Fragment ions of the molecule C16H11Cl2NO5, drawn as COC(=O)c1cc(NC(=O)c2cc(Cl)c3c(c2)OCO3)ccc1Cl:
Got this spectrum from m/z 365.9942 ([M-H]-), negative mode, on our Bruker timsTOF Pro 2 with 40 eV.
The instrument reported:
• 335.9845;217 = C15H8Cl2NO4-
• 302.0223;292 = C15H9ClNO4-
• 209.9960;209 = C9H5ClNO3-
• 151.9909;289 = C7H3ClNO-
• 126.9959;356 = C6H4ClO-
• 124.9803;999 = C6H2ClO-
• 91.0196;220 = C6H3O-
• 89.0038;283 = C6HO-
Collision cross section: 185.0
